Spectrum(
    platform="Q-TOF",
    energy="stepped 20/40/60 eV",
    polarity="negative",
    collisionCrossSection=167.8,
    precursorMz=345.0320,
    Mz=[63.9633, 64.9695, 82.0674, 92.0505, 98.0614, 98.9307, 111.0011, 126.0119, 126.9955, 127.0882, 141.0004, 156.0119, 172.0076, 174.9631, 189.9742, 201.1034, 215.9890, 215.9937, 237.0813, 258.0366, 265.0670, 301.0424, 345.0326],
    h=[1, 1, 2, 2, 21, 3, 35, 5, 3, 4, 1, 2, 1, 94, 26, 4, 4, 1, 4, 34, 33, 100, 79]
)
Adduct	[M-H]-
Candidate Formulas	C7H14ClF3N2O8 (+0.6 ppm), C13H15ClN2O5S (+0.7 ppm), C12H4F6N6 (-2.6 ppm), C15H14F3O2PS (-3.3 ppm); 136 CHNOPSFCl formulas within 10 ppm
Formula	C13H15ClN2O5S
Fragments	301.0424 C12H14ClN2O3S-; 265.0670 C12H13N2O3S-; 258.0366 C11H13ClNO2S-; 174.9631 C6H4ClO2S-; 111.0011 C6H4Cl-
Smiles	NC(=O)C1CCCN(S(=O)(=O)c2ccc(C(=O)O)cc2Cl)C1
